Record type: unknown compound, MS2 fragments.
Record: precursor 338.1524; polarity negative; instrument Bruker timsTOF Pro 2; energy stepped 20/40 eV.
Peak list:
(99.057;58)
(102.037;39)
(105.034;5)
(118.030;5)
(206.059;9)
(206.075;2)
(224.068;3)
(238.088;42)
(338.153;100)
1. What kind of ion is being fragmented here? [M-H]-
2. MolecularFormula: C19H21N3O3
3. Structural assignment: c1cccc(C(NC(=O)N2CCNC(=O)C2)c2ccccc2OC)c1
